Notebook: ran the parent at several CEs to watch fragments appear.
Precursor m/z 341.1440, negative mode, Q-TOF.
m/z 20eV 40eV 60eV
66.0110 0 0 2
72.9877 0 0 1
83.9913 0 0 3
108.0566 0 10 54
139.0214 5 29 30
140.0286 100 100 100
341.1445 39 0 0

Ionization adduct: [M-H]-. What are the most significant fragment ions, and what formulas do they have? 140.0286 C5H6N3S-; 108.0566 C5H6N3-. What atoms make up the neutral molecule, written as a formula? C18H22N4OS. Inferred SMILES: c1(C)cc(C)cc(C)c1N1CCC(Sc2nnc(C3CC3)[nH]2)C1=O. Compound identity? 3-[(5-cyclopropyl-4H-1,2,4-triazol-3-yl)sulfanyl]-1-(2,4,6-trimethylphenyl)pyrrolidin-2-one.
